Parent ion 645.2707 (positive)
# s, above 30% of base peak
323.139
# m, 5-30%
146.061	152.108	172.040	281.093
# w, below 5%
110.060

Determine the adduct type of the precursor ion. [2M+H]+
Neutral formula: C19H18N2O3
How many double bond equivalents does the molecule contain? 12
Groups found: amide, benzene ring, pyridine
Suggested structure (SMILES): c1ccc2c(C(=O)Nc3cccc(OCCC)c3)c[nH]c(=O)c2c1
Which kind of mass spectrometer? Bruker timsTOF Pro 2
Which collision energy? 40 eV
CCS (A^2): 262.7
